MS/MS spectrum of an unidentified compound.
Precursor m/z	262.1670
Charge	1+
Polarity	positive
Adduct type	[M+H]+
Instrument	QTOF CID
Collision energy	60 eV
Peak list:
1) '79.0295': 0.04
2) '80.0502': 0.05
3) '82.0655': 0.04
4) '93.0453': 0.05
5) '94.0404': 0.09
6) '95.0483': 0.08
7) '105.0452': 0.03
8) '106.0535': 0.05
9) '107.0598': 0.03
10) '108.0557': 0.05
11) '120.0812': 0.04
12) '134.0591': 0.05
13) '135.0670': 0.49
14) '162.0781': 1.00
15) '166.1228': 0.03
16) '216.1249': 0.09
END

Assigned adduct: [M+H]+. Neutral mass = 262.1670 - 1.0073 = 261.1597 Da.
Q: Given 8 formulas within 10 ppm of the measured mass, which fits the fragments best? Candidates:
C10H20FN5O2 -1.5 ppm, 15%
C13H19N5O +2.9 ppm, 100%
C11H24N3O2P -3.4 ppm, 83%
C12H24ClN3O -4.1 ppm, 52%
C12H23NO5 +8.0 ppm, 74%
C13H19N5O (+2.9 ppm, RDBE 7) gives the best fit to the product ions.
What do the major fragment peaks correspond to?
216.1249 C11H14N5+, loss of C2H6O
162.0781 C7H8N5+, loss of C6H12O
135.0670 C6H7N4+, loss of C7H13NO
95.0483 C6H7O+, loss of C7H13N5
82.0655 C5H8N+, loss of C8H12N4O
80.0502 C5H6N+, loss of C8H14N4O
Fragment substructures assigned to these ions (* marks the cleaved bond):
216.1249 *C1(C)CCN(c2ccc3nc(C)nn3n2)C1
135.0670 *c1ccc2nc(C)nn2n1
82.0655 *N1CCC(*)(C)C1
80.0502 *N1CCC(*)(C)C1
Top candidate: 3-(methoxymethyl)-3-methyl-1-{2-methyl-[1,2,4]triazolo[1,5-b]pyridazin-6-yl}pyrrolidine, C13H19N5O, SMILES COCC1(C)CCN(c2ccc3nc(C)nn3n2)C1
No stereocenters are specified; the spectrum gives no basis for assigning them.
